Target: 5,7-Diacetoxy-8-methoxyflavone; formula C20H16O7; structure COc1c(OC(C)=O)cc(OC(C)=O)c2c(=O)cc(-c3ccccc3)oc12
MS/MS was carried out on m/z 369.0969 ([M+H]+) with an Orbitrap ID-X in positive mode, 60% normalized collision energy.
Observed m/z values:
285.076:23[C16H13O5+] 270.052:100 253.049:2[C15H9O4+]
